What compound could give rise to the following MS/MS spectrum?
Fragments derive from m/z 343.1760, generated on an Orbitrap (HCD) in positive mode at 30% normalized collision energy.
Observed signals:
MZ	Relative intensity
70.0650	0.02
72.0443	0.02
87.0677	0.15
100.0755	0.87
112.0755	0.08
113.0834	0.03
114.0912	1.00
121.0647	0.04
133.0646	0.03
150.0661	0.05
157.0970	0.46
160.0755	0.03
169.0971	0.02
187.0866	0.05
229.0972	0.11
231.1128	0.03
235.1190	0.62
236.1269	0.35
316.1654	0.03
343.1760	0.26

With [M+H]+ as the ion type, we get M = 343.1760 - 1.0073 = 342.1687.
Candidate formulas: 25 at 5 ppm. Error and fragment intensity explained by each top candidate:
C18H22N4O3 -1.4 ppm, 100%
C12H23N8O2P +1.7 ppm, 99%
C9H24FN8O3P -1.7 ppm, 97%
C11H19FN10O2 +3.1 ppm, 99%
Candidate C18H22N4O3 preferred (-1.4 ppm, RDBE 10); candidates such as C12H23N8O2P achieve the same coverage only with more heteroatom kinds.
Fragments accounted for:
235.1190 C11H15N4O2+, loss of C7H8O
229.0972 C13H13N2O2+, loss of C5H10N2O
114.0912 C6H12NO+, loss of C12H11N3O2
100.0755 C5H10NO+, loss of C13H13N3O2; methylene-morpholinium
87.0677 C4H9NO+, loss of C14H14N3O2
Fragmentation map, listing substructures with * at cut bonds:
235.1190 *Cc1nc(C#N)c(NCCN2CCOCC2)o1
229.0972 *CCNc1oc(COc2ccccc2C)nc1*
114.0912 *CCN1CCOCC1
100.0755 *CN1CCOCC1
The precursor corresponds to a C18H22N4O3 species with structure Cc1ccccc1OCc1nc(C#N)c(NCCN2CCOCC2)o1.
